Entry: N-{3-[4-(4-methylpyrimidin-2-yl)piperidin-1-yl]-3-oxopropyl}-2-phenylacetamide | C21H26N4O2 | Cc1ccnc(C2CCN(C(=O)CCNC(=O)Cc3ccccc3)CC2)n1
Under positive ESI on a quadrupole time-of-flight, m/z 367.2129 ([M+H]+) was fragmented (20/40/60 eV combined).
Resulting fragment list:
mz[72.0444]=39 [C3H6NO+]
mz[91.0545]=157 [C7H7+]
mz[120.0813]=65 [C8H10N+]
mz[132.0697]=38 [C8H8N2+]
mz[133.0765]=43 [C8H9N2+]
mz[135.0926]=35 [C8H11N2+]
mz[145.0764]=21 [C9H9N2+]
mz[146.0847]=57 [C9H10N2+]
mz[161.1080]=346 [C10H13N2+]
mz[176.1189]=122 [C10H14N3+]
mz[178.1346]=999 [C10H16N3+]
mz[190.0871]=142 [C11H12NO2+]
mz[204.1138]=51 [C11H14N3O+]
mz[232.1452]=273 [C13H18N3O+]
mz[249.1714]=74 [C13H21N4O+]
mz[367.2131]=399 [C21H27N4O2+]
Collision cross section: 181.2
